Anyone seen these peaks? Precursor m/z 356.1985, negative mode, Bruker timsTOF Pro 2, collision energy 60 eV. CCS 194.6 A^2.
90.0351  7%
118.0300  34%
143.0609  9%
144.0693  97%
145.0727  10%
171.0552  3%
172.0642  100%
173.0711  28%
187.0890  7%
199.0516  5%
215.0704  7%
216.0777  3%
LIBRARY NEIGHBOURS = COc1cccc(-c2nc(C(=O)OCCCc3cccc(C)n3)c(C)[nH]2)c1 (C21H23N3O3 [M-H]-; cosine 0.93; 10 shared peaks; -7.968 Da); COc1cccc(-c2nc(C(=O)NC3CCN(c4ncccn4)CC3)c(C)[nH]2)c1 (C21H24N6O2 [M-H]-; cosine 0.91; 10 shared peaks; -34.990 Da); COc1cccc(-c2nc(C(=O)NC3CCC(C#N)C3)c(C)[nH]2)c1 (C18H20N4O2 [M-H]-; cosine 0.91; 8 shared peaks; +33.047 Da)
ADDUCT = [M-H]-
NEUTRAL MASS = 357.2052
FORMULA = C20H27N3O3
FRAGMENTS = 199.0516 C11H7N2O2-, 187.0890 C11H11N2O-, 172.0642 C10H8N2O-, 144.0693 C9H8N2-, 143.0609 C9H7N2-
RDBE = 9
SMILES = COc1cccc(-c2nc(C(=O)NCC3(C(O)C(C)C)CC3)c(C)[nH]2)c1
